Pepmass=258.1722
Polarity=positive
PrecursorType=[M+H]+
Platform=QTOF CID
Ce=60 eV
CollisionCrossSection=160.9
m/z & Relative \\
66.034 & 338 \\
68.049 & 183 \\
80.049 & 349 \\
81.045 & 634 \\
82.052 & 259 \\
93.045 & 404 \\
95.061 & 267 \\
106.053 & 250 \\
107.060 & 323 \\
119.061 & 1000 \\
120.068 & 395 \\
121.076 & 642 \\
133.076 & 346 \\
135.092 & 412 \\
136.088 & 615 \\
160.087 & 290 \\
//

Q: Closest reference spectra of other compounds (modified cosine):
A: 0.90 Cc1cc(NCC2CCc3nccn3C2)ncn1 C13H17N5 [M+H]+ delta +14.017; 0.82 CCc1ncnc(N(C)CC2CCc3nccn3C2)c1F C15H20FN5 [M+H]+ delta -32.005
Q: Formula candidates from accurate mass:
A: C14H19N5 (+3.4 ppm), C13H24ClN3 (-3.7 ppm), C8H21F2N5O2 (-5.5 ppm); 6 CHNOPSFCl formulas within 10 ppm
Q: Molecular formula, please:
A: C14H19N5
Q: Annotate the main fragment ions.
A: 136.088 C7H10N3+; 135.092 C8H11N2+; 121.076 C7H9N2+; 119.061 C7H7N2+; 81.045 C4H5N2+
Q: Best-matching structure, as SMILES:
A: Cc1cc(N(C)CC2CCc3nccn3C2)ncn1
